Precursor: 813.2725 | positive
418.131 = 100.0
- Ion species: [2M+Na]+
- Mass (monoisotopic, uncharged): 395.1416
- Formula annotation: C20H21N5O2S
- Which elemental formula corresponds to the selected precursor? C40H42N10NaO4S2+
- Which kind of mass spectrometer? Bruker timsTOF Pro 2
- Collision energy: 20 eV
- Collision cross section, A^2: 273.0
